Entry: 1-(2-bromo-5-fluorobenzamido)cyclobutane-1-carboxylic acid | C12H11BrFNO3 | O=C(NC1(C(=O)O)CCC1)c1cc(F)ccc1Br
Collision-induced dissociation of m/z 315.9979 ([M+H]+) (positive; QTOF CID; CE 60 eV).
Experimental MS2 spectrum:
|#|mass/charge|RelativeIntensity|
|---:|---:|---:|
|1|94.0217|30|
|2|152.9351|2|
|3|172.9405|100|
|4|200.9361|17|
|5|200.9469|11|
Collision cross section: 154.0
